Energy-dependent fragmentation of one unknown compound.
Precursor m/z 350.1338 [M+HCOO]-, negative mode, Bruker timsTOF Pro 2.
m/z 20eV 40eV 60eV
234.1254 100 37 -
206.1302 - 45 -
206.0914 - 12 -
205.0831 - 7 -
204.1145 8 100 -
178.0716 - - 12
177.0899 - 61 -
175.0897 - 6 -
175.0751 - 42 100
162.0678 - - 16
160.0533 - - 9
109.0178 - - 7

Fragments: 206.1302 C11H16N3O-; 206.0914 C8H11F3N3-; 204.1145 C11H14N3O-; 162.0678 C8H8N3O-
Formula: C13H18F3N3O2
Smiles: CCN(CC(O)C(F)(F)F)C(=O)c1cncnc1C(C)C
